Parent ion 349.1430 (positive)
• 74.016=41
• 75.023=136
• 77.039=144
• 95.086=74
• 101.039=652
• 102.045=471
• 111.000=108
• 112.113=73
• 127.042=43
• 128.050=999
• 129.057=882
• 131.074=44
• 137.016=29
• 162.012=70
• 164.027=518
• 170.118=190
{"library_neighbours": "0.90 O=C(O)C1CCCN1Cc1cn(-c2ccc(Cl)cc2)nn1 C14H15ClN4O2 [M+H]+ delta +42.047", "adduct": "[M+H]+", "candidate_formulas": "C17H21ClN4O2 (+1.2 ppm), C13H26ClFO7 (+1.8 ppm), C13H19F3N6S (+3.8 ppm); 82 CHNOPSFCl formulas within 10 ppm", "formula": "C17H21ClN4O2", "fragments": "170.118 C9H16NO2+; 112.113 C7H14N+; 111.000 C6H4Cl+; 95.086 C7H11+; 77.039 C6H5+; 75.023 C6H3+; 74.016 C6H2+", "smiles": "CC1CCC(C(=O)O)C(C)N1Cc1cn(-c2ccc(Cl)cc2)nn1", "instrument": "Bruker timsTOF Pro 2", "collision_energy": "60 eV", "ccs": "185.5"}
